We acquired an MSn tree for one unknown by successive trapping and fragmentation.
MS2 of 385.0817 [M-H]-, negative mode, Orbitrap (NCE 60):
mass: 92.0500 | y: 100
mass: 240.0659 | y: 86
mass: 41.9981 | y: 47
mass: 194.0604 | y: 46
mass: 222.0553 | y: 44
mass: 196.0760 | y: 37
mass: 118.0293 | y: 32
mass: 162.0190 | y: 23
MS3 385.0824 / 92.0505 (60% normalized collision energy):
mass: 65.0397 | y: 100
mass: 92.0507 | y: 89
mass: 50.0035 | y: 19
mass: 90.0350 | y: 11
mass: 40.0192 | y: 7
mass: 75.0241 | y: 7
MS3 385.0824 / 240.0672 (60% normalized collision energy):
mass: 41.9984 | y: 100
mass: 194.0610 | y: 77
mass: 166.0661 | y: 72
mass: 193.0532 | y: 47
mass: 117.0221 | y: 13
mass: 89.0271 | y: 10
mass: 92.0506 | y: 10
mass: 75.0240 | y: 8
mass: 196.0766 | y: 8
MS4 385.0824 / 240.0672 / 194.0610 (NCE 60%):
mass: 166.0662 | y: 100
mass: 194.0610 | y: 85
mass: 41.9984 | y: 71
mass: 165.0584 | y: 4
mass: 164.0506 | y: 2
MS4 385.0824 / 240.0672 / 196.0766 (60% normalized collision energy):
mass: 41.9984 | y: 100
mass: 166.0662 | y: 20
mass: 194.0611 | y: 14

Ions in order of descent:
C22H13N2O5-, minus C16H7NO5 gives C6H6N-
C22H13N2O5-, minus C8H3NO2 gives C14H10NO3-, minus CH2O2 gives C13H8NO-
C22H13N2O5-, minus C8H3NO2 gives C14H10NO3-, minus CO2 gives C13H10NO-
1. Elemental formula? C22H14N2O5
2. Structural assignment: O=C(O)c1cccc(NC(=O)c2ccc3c(c2)C(=O)N(c2ccccc2)C3=O)c1
